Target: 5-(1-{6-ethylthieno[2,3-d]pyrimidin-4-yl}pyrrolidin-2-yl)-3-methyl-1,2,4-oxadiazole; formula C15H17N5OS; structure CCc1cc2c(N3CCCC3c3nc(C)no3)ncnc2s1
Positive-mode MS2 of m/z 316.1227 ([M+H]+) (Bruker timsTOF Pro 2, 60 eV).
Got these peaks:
122.0062 10%, 136.0219 22%, 148.0098 22% <C7H4N2S+>, 149.0174 23% <C7H5N2S+>, 150.0248 12% <C7H6N2S+>, 163.0328 100% <C8H7N2S+>, 176.0299 14% <C8H6N3S+>, 177.0413 9%, 178.0563 44%, 189.0369 16%, 190.0468 11%, 191.0149 9%, 204.0594 88% <C10H10N3S+>, 217.0662 10%, 232.0908 10% <C12H14N3S+>
Collision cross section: 174.0
